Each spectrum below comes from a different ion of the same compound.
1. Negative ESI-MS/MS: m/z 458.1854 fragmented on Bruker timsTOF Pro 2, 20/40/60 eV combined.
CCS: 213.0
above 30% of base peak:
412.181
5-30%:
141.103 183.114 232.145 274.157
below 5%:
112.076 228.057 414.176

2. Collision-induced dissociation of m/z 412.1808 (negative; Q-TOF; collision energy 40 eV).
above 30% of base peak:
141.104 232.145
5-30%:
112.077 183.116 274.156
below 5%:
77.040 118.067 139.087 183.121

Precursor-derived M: 413.1872 from 458.1854 as [M+HCOO]-, 413.1881 from 412.1808 as [M-H]-.
Neutral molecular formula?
C23H28ClN3O2
Fragment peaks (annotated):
from the [M+HCOO]- precursor, 412.181 C23H27ClN3O2-, 274.157 C15H20N3O2-, 232.145 C13H18N3O-, 183.114 C9H15N2O2-, 141.103 C7H13N2O-
Propose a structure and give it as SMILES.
CC(=O)N1CCC(NC(=O)CN(c2ccccc2)C(C)c2ccc(Cl)cc2)CC1
